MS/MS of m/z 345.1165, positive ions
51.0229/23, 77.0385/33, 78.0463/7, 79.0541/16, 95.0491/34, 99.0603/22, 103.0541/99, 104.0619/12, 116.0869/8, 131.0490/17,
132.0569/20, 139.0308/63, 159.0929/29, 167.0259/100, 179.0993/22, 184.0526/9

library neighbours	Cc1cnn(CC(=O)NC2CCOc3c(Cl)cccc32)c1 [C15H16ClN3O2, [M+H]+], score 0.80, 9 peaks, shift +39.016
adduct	[M+H]+
formula	C16H19ClF2N2O2
smiles	O=C(NC1CCC(F)(F)CC1)NC1CCOc2c(Cl)cccc21
instrument	Orbitrap ID-X, MSn scans merged into one pseudo-MS2
collision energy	merged NCE 20/30/40/60
